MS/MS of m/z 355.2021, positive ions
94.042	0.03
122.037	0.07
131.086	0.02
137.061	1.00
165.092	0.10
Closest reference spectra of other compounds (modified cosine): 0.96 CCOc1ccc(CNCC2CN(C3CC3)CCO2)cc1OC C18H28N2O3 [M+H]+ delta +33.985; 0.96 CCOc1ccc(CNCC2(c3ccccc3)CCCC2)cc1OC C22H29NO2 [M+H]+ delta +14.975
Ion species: [M+H]+
Which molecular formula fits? C21H26N2O3
What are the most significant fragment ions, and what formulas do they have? 165.092 C10H13O2+, 137.061 C8H9O2+, 122.037 C7H6O2+
Compound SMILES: C(=O)(NCc1ccc(OCC)c(OC)c1)NC1Cc2ccccc2C1C
MS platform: Bruker timsTOF Pro 2
Collision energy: 40 eV
CCS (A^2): 186.2
